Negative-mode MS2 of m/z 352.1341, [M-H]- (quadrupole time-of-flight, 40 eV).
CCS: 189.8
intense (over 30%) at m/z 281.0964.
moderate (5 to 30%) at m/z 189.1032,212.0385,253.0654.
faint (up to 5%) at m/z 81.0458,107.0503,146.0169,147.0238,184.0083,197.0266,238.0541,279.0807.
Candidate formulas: C16H23N3O4S (+1.3 ppm), C15H25ClFNO5 (+2.4 ppm), C20H15N7 (+7.0 ppm), C16H24ClN5S (-7.7 ppm); 64 CHNOPSFCl formulas within 10 ppm. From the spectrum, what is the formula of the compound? C16H23N3O4S. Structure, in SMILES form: CCNC(=O)N1CCC(NS(=O)(=O)c2ccc3c(c2)CCCO3)C1.
